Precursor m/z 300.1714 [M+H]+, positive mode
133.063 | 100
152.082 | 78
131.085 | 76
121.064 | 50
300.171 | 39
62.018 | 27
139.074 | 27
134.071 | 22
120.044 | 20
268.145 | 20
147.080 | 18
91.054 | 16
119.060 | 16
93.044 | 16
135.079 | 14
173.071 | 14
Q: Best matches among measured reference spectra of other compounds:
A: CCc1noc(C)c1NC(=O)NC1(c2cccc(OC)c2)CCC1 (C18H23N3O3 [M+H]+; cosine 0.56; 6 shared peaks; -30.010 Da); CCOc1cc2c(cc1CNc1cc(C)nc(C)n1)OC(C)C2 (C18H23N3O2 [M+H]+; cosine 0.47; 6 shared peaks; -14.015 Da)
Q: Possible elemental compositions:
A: C12H24F3N3S (-0.6 ppm), C11H27Cl2N5 (-0.8 ppm), C17H21N3O2 (+2.5 ppm), C15H26NO3P (-3.0 ppm), C16H26ClNO2 (-3.6 ppm); 11 CHNOPSFCl formulas within 5 ppm
Q: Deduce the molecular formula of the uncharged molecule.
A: C17H21N3O2
Q: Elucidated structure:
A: c1(COC)cc(N2CCC(c3ccccc3OC)C2)ncn1
Q: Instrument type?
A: Orbitrap ID-X
Q: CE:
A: NCE 45%
